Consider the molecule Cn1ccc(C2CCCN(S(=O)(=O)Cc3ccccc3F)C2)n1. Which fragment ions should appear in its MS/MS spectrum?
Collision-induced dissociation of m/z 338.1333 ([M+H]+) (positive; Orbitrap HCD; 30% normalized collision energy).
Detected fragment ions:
strong (>30%): 109.045 [C7H6F+] 164.118 [C9H14N3+] 194.075 [C9H12N3S+] 274.172
medium (5-30%): 95.060 [C5H7N2+] 212.085 [C9H14N3OS+] 338.135 [C16H21FN3O2S+]
weak (<5%): 86.006 [C3H4NS+] 151.032 151.087 161.095 165.048 178.103 205.114 254.165
